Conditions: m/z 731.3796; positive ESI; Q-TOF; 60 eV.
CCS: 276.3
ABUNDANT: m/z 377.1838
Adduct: [2M+Na]+
Formula: C21H26N2O3
Precursor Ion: C42H52N4NaO6+
Fragments: 377.1838 C21H26N2NaO3+
Rdbe: 10
